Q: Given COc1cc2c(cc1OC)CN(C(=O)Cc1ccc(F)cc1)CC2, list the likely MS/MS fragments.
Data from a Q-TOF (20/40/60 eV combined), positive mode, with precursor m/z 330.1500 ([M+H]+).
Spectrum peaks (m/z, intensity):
330.1509, 1.000 <C19H21FNO3+> | 194.1181, 0.514 <C11H16NO2+> | 177.0910, 0.063 <C11H13O2+> | 165.0914, 0.622 <C10H13O2+> | 162.0921, 0.078 | 150.0680, 0.163 <C9H10O2+> | 147.0692, 0.071 | 134.0726, 0.056 <C9H10O+> | 121.0649, 0.052 <C8H9O+> | 109.0451, 0.880 <C7H6F+> | 105.0703, 0.063 <C8H9+> | 83.0294, 0.065
